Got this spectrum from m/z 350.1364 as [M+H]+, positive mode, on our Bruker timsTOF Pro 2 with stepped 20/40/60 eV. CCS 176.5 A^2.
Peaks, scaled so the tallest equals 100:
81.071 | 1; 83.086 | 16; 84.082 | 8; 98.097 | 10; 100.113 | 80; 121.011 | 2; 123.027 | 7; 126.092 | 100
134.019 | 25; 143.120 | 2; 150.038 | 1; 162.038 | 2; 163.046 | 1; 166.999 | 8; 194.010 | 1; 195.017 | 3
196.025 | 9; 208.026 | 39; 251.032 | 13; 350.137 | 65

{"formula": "C17H23N3OS2", "smiles": "Cc1nc(-c2ccc(CCNC(=O)N3CCCC(C)C3)s2)cs1", "name": "3-methyl-N-{2-[5-(2-methyl-1,3-thiazol-4-yl)thiophen-2-yl]ethyl}piperidine-1-carboxamide"}
